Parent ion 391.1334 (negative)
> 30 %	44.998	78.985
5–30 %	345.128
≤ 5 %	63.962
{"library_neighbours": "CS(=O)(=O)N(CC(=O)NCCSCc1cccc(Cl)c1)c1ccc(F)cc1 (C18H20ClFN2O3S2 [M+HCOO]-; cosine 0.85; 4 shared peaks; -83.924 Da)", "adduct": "[M+HCOO]-", "formula": "C18H22N2O3S", "neutral_losses": "CH2O2 (formic acid from the adduct) to 345.128", "name": "2-[benzyl(methylsulfonyl)amino]-N-(4-methylbenzyl)acetamide", "smiles": "Cc1ccc(CNC(=O)CN(Cc2ccccc2)S(C)(=O)=O)cc1", "instrument": "Orbitrap ID-X", "collision_energy": "NCE 15%"}
